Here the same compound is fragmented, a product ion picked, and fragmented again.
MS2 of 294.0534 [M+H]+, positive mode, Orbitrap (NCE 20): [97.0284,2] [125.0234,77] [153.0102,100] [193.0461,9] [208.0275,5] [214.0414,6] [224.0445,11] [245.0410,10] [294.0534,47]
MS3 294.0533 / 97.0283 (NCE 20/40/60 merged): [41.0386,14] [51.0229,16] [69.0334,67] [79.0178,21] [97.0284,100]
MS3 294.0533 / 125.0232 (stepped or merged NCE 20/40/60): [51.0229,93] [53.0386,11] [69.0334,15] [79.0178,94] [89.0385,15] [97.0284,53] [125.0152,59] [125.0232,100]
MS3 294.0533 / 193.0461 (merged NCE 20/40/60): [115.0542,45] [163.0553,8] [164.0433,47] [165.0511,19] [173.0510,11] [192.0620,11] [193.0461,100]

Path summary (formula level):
C14H13ClNO4+, minus C9H8ClNO2 gives C5H5O2+
C14H13ClNO4+, minus C8H8ClNO gives C6H5O3+
{"formula": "C14H12ClNO4", "smiles": "Cc1cc(Cl)ccc1C(=O)NCc1ccc(C(=O)O)o1", "name": "5-{[(4-chloro-2-methylphenyl)formamido]methyl}furan-2-carboxylic acid"}
